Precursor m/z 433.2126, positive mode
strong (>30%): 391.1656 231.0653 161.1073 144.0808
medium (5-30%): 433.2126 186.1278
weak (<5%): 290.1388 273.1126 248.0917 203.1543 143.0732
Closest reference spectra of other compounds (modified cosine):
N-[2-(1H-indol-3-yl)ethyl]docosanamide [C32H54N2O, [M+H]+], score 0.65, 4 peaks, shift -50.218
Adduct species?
[M+H]+
Formula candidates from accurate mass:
C26H34ClFS (-0.1 ppm), C13H27F3N8O5 (-0.8 ppm), C26H28N2O4 (+1.0 ppm), C17H38FN2O3PS2 (+1.8 ppm), C27H29FN2S (+4.1 ppm); 69 CHNOPSFCl formulas within 5 ppm
What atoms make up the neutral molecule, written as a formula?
C26H28N2O4
Which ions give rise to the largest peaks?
391.1656 C23H23N2O4+; 273.1126 C16H17O4+; 231.0653 C13H11O4+; 161.1073 C10H13N2+; 144.0808 C10H10N+
So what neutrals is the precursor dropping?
C3H6 (propene) to 391.1656
Class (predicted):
Coumarins and derivatives
SMILES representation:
C(Cc1c[nH]c2ccccc12)NC(=O)CCc1cc2c(C)cc(=O)oc2cc1OC(C)C
Instrument:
Orbitrap ID-X
Which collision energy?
20% (normalized)
